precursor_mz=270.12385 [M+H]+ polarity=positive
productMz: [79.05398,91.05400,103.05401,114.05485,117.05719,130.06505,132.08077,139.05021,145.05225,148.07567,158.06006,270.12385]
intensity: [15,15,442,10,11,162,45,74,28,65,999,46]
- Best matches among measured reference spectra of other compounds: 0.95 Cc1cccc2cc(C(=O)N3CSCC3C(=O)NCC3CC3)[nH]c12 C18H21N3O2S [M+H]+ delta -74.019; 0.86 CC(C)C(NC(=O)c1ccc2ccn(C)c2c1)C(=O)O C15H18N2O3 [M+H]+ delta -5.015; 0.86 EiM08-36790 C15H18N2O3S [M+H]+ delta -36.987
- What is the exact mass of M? 269.1164
- Deduce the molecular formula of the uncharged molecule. C15H15N3O2
- Annotate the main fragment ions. 158.06006 C10H8NO+, 139.05021 C6H7N2O2+, 132.08077 C9H10N+, 130.06505 C9H8N+
- What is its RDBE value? 10
- Give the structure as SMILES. Cc1ccc2[nH]c(C(=O)NCc3cc(C)on3)cc2c1
- Instrument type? Orbitrap ID-X
- Energy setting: merged NCE 15/20/60
